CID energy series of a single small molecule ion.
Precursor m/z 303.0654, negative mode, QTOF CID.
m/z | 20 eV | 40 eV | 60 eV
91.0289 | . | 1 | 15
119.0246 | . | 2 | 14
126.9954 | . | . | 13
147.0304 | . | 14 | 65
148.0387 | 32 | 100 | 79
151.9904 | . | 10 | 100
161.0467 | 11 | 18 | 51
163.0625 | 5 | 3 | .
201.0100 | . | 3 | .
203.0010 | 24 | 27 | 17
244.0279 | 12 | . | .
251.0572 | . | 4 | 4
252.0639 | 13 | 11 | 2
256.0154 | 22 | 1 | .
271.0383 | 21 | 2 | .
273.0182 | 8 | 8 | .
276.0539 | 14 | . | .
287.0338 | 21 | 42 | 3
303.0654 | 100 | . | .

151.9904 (C7H3ClNO-) becomes the base peak at high energy, while 303.0654 (C14H12ClN4O2-) holds that role at low energy.
{"adduct": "[M-H]-", "fragments": "287.0338 C13H8ClN4O2-, 271.0383 C13H8ClN4O-, 252.0639 C13H8N4O2-, 244.0279 C12H7ClN3O-, 161.0467 C7H5N4O-, 151.9904 C7H3ClNO-, 147.0304 C6H3N4O-, 126.9954 C6H4ClO-", "formula": "C14H13ClN4O2", "smiles": "COc1ccc(Cl)cc1CNc1ncnc2onc(C)c12"}
